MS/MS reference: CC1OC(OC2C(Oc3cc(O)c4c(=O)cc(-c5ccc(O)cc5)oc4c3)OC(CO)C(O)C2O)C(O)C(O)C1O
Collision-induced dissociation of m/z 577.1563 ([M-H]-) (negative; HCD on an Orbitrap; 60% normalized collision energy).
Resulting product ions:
strong (>30%): 268.037 [C15H8O5-] 269.045 [C15H9O5-]
